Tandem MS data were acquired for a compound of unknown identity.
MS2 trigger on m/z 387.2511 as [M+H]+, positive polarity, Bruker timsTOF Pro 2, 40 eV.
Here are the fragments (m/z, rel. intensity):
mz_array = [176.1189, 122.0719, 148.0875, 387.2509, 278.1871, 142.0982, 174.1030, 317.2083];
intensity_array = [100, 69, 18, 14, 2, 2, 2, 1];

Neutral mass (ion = [M+H]+): 387.2511 - 1.0073 = 386.2438 Da.
The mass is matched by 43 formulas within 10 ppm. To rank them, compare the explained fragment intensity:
C22H33F3O2 +1.4 ppm, 100%
C11H32FN10O2P +1.8 ppm, 100%
C20H30N6O2 +2.1 ppm, 100%
C24H34O4 -4.9 ppm, 100%
In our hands C20H30N6O2 and C24H34O4 covered the product ions equally; we went with C20H30N6O2 (+2.1 ppm, RDBE 9).
Subformula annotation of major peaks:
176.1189 C10H14N3+, loss of C10H17N3O2
148.0875 C8H10N3+, loss of C12H21N3O2
122.0719 C6H8N3+, loss of C14H23N3O2
Pieces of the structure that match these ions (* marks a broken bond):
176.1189 *C1CCN(c2nccc(C)n2)CC1
Answer: C20H30N6O2, Cc1ccnc(N2CCC(N3C(=O)NC4CN(C(=O)C(C)C)CCC43)CC2)n1
